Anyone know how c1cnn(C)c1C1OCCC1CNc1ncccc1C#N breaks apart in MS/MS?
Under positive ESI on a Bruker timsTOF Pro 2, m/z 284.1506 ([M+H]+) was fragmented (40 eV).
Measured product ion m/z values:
strong (>30%): 153.103 132.056
medium (5-30%): 135.092 123.092 122.084 105.045 103.029 95.061 94.066 78.035
weak (<5%): 165.103 121.077 108.081 107.061 106.066
CCS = 160.7
